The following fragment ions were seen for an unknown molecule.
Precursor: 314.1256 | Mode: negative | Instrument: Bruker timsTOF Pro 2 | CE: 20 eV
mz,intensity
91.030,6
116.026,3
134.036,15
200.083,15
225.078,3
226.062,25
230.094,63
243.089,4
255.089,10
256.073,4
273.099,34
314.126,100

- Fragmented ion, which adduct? [M-H]-
- Computed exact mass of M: 315.1331
- Ion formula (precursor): C15H16N5O3-
- Top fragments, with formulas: 273.099 C13H13N4O3-, 256.073 C13H10N3O3-, 255.089 C13H11N4O2-, 230.094 C12H12N3O2-, 226.062 C12H8N3O2-, 200.083 C11H10N3O-, 134.036 C6H4N3O-, 91.030 C5H3N2-
- Which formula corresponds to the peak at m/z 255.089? C13H11N4O2-
- Which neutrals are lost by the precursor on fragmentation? C2H3N (acetonitrile) to 273.099
- Give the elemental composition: C15H17N5O3
- Ring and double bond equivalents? 10
- What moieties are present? amide; nitrile
- What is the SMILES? Cc1noc(C(NC(=O)c2ccc(C#N)[nH]2)C2CCOCC2)n1
